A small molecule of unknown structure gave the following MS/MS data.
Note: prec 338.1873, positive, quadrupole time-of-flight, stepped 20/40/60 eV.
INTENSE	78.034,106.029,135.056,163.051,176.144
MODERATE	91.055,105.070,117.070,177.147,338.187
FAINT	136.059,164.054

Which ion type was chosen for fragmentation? [M+H]+
Assigned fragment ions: 176.144 C12H18N+, 163.051 C8H7N2O2+, 135.056 C7H7N2O+, 117.070 C9H9+, 106.029 C6H4NO+, 105.070 C8H9+, 91.055 C7H7+, 78.034 C5H4N+
What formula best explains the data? C20H23N3O2
Determine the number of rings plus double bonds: 11
What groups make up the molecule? amide, benzene ring, pyridine, piperidine
Structural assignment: C(=O)(NCC(=O)N1CCCC(C)(c2ccccc2)C1)c1ccccn1
Q: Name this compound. N-[2-(3-methyl-3-phenylpiperidin-1-yl)-2-oxoethyl]pyridine-2-carboxamide
